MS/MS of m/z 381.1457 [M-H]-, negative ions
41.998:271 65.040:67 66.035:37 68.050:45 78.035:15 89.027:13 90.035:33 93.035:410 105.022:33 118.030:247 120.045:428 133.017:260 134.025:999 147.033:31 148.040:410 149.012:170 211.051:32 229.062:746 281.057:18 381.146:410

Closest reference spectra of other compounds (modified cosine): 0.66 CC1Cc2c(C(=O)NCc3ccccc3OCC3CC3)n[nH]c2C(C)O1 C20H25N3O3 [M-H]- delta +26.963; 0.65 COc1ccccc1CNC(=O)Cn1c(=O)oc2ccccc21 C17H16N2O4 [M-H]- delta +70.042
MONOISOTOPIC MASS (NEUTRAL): 382.1529
Formula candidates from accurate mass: C21H22N2O5 (+0.3 ppm), C14H27F4O5P (-0.6 ppm), C14H28ClN4O4P (-1.8 ppm), C10H25ClF2N6O5 (-3.5 ppm); 56 CHNOPSFCl formulas within 5 ppm
Elemental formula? C21H22N2O5
Annotation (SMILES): O1CCCC1CN(Cc1ccccc1OC)C(=O)c1cccc2[nH]c(=O)oc12
Instrument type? Orbitrap ID-X, MSn scans merged into one pseudo-MS2
Energy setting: merged NCE 20/40/45/60
